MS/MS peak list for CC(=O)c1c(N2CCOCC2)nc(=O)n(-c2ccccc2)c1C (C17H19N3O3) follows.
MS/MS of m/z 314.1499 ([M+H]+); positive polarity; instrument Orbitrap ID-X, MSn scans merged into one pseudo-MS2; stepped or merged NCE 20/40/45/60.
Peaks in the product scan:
s [> 30 %]: 314.1498 [C17H20N3O3+]
m [5–30 %]: 43.0178 [C2H3O+], 51.0229 [C4H3+], 95.0490, 118.0649, 179.0815 [C9H11N2O2+], 185.0709 [C11H9N2O+], 221.0920 [C11H13N2O3+]
